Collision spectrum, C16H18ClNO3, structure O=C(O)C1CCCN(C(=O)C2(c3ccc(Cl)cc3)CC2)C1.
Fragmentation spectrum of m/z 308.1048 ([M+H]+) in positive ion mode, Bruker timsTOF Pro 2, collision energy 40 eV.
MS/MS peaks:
strong (>30%): 151.0315 [C9H8Cl+] 116.0624 [C9H8+] 115.0547 [C9H7+]
medium (5-30%): 84.0810 [C5H10N+]
weak (<5%): 125.0152 [C7H6Cl+]
